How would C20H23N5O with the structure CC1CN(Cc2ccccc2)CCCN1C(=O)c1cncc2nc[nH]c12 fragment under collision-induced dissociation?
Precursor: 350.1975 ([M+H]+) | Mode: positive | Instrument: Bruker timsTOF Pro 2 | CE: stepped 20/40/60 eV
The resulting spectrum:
Major [over 30%]: 350.199 [C20H24N5O+]; 146.036 [C7H4N3O+]; 91.055 [C7H7+]. Moderate [5 to 30%]: 293.141 [C17H17N4O+]; 203.093 [C10H11N4O+]; 145.052 [C7H5N4+]; 118.041 [C6H4N3+]. Minor [up to 5%]: 258.136 [C13H16N5O+]; 205.171 [C13H21N2+]; 175.062 [C8H7N4O+].
Collision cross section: 183.2
